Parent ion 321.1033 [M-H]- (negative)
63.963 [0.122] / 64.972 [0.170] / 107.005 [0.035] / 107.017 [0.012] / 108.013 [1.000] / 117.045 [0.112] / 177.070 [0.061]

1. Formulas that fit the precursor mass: C14H18N4O3S (+1.9 ppm), C13H20ClFN2O4 (+3.1 ppm), C7H21ClFN6O3P (+6.3 ppm); 60 CHNOPSFCl formulas within 10 ppm
2. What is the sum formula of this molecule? C14H18N4O3S
3. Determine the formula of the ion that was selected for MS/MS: C14H17N4O3S-
4. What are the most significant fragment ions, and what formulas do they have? 177.070 C6H13N2O2S-; 117.045 C7H5N2-; 108.013 C2H6NO2S-; 64.972 HO2S-; 63.963 O2S-
5. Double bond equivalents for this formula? 8
6. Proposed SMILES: c1cccn2ncc(C(=O)N3CCC(S(=O)(=O)NCC)C3)c12
7. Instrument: Bruker timsTOF Pro 2
8. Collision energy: 40 eV
9. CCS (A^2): 173.1
